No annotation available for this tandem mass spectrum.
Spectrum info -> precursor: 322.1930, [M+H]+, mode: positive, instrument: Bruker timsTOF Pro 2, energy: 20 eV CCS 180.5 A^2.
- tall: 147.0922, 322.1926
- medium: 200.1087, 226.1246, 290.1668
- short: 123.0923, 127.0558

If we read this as [M+H]+, the neutral should be 322.1930 - 1.0073 = 321.1857 Da.
Taking C17H24FN3O2 from the 17 candidates at 10 ppm (+1.5 ppm error, RDBE 7).
The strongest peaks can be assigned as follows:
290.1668 C16H21FN3O+, loss of methanol (CH4O)
226.1246 C12H17FNO2+, loss of C5H8N2
200.1087 C10H15FNO2+, loss of C7H10N2
147.0922 C9H11N2+, loss of C8H14FNO2
The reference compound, C1CCCC1=C(F)C(=O)N1CC(OC)CC1c1nc(C)c(C)[nH]1, has the formula C17H24FN3O2.
